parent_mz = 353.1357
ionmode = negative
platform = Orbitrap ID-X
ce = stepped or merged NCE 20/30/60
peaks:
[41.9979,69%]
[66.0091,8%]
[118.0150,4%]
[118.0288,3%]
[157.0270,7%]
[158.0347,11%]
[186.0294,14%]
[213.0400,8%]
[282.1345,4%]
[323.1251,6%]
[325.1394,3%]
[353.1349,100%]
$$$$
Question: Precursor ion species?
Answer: [M-H]-
Question: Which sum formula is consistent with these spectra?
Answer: C17H18N6O3
Question: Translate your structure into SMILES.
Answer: CC1CCCN(c2nc3nonc3nc2Nc2ccc3c(c2)OCO3)C1
